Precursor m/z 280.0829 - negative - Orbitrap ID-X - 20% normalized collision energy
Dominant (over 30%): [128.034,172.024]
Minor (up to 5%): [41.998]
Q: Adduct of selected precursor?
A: [M-H]-
Q: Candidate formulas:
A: C13H15NO6 (+0.9 ppm), C11H15ClF3N3 (-1.7 ppm), C14H19NOS2 (-2.2 ppm), C8H16ClN5O4 (+3.9 ppm); 11 CHNOPSFCl formulas within 5 ppm
Q: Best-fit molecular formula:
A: C13H15NO6
Q: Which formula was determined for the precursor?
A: C13H14NO6-
Q: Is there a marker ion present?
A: 41.998 = cyanate
Q: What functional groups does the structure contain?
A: carboxylic acid, carbamate, benzene ring
Q: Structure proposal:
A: O=C(O)CCC(NC(=O)OCc1ccccc1)C(=O)O
Q: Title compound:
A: N-[(Benzyloxy)carbonyl]glutamic acid
